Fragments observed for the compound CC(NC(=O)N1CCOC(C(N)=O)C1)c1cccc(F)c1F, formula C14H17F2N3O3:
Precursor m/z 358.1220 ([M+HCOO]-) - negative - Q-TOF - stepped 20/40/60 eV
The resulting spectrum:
msms = [(74.0246,3),(86.0248,6),(111.0568,8),(129.0676,99),(162.0362,2),(225.0849,4),(312.1170,100)]
